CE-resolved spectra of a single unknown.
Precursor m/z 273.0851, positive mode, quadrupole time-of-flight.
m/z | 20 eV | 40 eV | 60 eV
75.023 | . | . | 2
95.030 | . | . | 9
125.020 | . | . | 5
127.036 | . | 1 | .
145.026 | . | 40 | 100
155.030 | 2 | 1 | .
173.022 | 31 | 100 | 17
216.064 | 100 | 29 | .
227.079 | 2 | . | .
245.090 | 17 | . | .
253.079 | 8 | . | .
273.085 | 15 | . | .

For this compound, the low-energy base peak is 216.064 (C10H9F3NO+) and the high-energy base peak is 145.026 (C7H4F3+).
Ionization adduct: [M+H]+. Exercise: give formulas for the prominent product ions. 245.090 C11H12F3N2O+; 216.064 C10H9F3NO+; 173.022 C8H4F3O+; 145.026 C7H4F3+. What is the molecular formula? C12H11F3N2O2. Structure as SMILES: O=C1CN(C(=O)c2cccc(C(F)(F)F)c2)CCN1.
